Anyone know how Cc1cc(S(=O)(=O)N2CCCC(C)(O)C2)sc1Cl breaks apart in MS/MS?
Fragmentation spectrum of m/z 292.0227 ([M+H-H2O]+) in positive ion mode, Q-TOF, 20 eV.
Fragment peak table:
{194.934 ... 1.00 <C5H4ClO2S2+>; 292.023 ... 0.68 <C11H15ClNO2S2+>; 146.967 ... 0.27; 223.961 ... 0.10 <C6H7ClNO2S2+>; 130.973 ... 0.08; 96.082 ... 0.07 <C6H10N+>; 159.002 ... 0.05; 77.041 ... 0.04}
CCS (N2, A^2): 162.7
